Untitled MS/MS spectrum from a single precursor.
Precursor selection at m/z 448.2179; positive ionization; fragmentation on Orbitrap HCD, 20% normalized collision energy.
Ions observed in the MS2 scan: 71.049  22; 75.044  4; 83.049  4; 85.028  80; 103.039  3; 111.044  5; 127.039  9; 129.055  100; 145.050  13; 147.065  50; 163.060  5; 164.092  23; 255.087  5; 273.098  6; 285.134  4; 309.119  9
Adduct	[M+NH4]+
Formula	C20H30O10
Class	Organooxygen compounds / Carbohydrates and carbohydrate conjugates
Np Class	Shikimates and Phenylpropanoids > Phenylethanoids (C6-C2)
Smiles	CC1OC(OCC2OC(OCCc3ccccc3)C(O)C(O)C2O)C(O)C(O)C1O
Name	2-Phenylethyl D-rutinoside
